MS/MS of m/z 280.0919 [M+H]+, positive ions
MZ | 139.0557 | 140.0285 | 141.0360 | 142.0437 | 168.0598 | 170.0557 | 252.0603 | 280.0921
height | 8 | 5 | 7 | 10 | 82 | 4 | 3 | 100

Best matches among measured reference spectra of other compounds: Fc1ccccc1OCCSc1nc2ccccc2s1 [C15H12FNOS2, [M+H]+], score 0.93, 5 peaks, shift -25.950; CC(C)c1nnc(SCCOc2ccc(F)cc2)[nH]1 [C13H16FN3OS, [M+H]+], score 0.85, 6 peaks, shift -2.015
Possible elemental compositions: C5H16ClF2N7S (+0.6 ppm), C13H14FN3OS (+1.7 ppm), C16H13N3S (+5.8 ppm); 32 CHNOPSFCl formulas within 10 ppm
Give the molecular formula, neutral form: C13H14FN3OS
Notes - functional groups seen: thioether, benzene ring, aryl fluoride
What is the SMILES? Fc1ccccc1OCCSc1nnc(C2CC2)[nH]1
Instrument: Bruker timsTOF Pro 2
Energy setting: 20 eV
Collision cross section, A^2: 160.1
